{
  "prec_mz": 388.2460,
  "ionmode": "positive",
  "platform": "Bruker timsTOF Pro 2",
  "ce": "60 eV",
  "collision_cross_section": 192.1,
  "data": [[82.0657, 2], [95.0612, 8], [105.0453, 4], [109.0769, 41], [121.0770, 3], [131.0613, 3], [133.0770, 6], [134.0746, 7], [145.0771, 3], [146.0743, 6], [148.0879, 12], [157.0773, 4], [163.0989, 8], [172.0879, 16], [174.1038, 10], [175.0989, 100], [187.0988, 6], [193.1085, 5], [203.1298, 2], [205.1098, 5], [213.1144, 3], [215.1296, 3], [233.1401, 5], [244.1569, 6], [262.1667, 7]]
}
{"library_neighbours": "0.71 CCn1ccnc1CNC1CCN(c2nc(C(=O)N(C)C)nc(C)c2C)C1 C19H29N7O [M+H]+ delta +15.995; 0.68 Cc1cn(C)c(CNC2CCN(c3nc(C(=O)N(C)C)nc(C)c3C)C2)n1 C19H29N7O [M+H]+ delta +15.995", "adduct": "[M+H]+", "neutral_mass": "387.2383", "formula": "C19H29N7O2", "fragments": "262.1667 C13H20N5O+; 175.0989 C9H11N4+; 174.1038 C10H12N3+; 172.0879 C10H10N3+; 163.0989 C8H11N4+; 148.0879 C8H10N3+; 109.0769 C6H9N2+; 95.0612 C5H7N2+", "rdbe": "9", "groups": "amide; methoxy; secondary amine; pyrrolidine; pyrazole; pyrimidine", "smiles": "N(C)C(=O)c1nc(C)c(C)c(N2CCC(NCc3c(C)cnn3COC)C2)n1"}
